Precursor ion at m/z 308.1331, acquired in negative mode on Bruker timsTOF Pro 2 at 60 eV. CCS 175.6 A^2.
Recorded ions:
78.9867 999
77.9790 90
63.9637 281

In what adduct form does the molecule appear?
[M-H]-
Which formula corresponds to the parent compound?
C16H23NO3S
What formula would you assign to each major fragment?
78.9867 CH3O2S-; 77.9790 CH2O2S-; 63.9637 O2S-
Contained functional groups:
amide; sulfone; benzene ring
Putative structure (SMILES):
O=S(=O)(CC)CC(=O)NC(c1ccccc1)C1CCCC1
Proposed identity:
N-[cyclopentyl(phenyl)methyl]-2-(ethanesulfonyl)acetamide
